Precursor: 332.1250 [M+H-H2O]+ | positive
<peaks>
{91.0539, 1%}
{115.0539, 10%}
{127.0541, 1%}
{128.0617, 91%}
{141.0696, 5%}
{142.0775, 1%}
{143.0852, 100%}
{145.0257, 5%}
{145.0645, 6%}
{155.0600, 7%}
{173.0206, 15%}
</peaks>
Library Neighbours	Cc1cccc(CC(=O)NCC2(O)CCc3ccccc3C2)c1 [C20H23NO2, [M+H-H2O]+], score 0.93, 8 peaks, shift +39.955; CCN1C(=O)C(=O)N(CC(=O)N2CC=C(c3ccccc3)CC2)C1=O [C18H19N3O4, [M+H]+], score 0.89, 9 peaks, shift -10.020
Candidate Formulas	C10H25Cl2N5O4 (-0.2 ppm), C9H16F5N7O2 (-0.8 ppm), C19H18F3NO2 (-1.9 ppm), C12H23F3NO5P (+4.9 ppm); 37 CHNOPSFCl formulas within 5 ppm
Formula	C19H18F3NO2
Fragments	173.0206 C8H4F3O+, 145.0645 C10H9O+, 145.0257 C7H4F3+, 143.0852 C11H11+, 141.0696 C11H9+, 128.0617 C10H8+, 115.0539 C9H7+
Smiles	O=C(NCC1(O)CCc2ccccc2C1)c1ccccc1C(F)(F)F
Instrument	Orbitrap ID-X
Collision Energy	NCE 60%
